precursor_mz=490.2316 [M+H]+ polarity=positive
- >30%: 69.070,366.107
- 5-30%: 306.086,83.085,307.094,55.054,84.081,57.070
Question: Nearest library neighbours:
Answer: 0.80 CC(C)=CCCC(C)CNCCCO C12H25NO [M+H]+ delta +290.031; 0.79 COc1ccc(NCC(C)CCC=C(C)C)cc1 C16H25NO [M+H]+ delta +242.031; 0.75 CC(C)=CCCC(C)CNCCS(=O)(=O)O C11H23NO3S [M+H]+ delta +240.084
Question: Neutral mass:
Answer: 489.2239
Question: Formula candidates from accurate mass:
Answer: C26H30F3N3O3 (+0.8 ppm), C24H27F4N7 (-4.3 ppm), C27H37FNO2PS (-4.8 ppm); 100 CHNOPSFCl formulas within 5 ppm
Question: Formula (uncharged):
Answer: C26H30F3N3O3
Question: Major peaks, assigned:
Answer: 366.107 C17H15F3N3O3+, 306.086 C15H11F3N3O+, 69.070 C5H9+
Question: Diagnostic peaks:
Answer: 57.070 = butyl cation
Question: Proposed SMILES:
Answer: CC1CC(n2c(Nc3ccc(OC(F)(F)F)cc3)nc3cc(CCC(=O)O)ccc32)CC(C)(C)C1
Question: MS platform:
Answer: Orbitrap ID-X
Question: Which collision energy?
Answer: NCE 60%
